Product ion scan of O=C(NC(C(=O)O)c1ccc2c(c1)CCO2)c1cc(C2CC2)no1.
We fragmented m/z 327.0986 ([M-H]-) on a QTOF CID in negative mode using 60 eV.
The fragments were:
<5%: 287.0940, 123.0446 [C7H7O2-]. 5-30%: 174.0565 [C10H8NO2-], 145.0648 [C10H9O-], 144.0450 [C9H6NO-], 143.0489 [C10H7O-], 127.0563, 119.0497 [C8H7O-], 116.0485, 65.9981 [C3NO-]. >30%: 136.0407 [C7H6NO2-], 108.0459 [C6H6NO-].
CCS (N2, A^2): 189.3
